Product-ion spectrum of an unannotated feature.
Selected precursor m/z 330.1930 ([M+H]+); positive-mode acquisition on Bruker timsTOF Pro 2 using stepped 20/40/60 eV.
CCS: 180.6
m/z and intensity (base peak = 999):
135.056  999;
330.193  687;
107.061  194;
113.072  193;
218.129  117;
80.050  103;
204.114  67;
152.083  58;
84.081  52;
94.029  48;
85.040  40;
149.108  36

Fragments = 135.056 C7H7N2O+; 113.072 C5H9N2O+; 107.061 C6H7N2+
Formula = C17H23N5O2
Smiles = CCn1cc(OC2CCCC2NC(=O)c2cnc(C)nc2C)cn1
Name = N-[(1S,2R)-2-[(1-ethyl-1H-pyrazol-4-yl)oxy]cyclopentyl]-2,4-dimethylpyrimidine-5-carboxamide
